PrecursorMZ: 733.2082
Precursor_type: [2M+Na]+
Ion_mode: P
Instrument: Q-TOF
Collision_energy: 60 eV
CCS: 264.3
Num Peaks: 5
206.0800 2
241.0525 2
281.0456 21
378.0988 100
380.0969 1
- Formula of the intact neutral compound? C16H21NO6S
- Functional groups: carboxylic acid; amide; sulfone; methoxy; benzene ring; pyrrolidine
- Structure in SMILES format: COc1ccc(S(=O)(=O)CC(C)C(=O)N2CCCC2C(=O)O)cc1
